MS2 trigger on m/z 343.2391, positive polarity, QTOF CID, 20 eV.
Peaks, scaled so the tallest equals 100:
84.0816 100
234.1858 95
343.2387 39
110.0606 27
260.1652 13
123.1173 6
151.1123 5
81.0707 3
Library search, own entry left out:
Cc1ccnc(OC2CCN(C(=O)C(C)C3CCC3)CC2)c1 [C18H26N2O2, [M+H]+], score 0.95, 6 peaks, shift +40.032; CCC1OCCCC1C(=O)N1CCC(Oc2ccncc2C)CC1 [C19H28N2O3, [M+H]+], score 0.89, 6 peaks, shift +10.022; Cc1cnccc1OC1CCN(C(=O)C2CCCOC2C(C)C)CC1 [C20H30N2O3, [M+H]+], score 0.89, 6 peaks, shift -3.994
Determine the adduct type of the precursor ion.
[M+H]+
Neutral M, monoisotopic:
342.2307
Which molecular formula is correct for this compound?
C21H30N2O2
Q: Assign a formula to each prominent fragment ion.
234.1858 C15H24NO+, 110.0606 C6H8NO+, 84.0816 C5H10N+
Structure, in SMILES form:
Cc1ccnc(OC2CCN(C(=O)C3CCC4(CCC4)CC3)CC2)c1
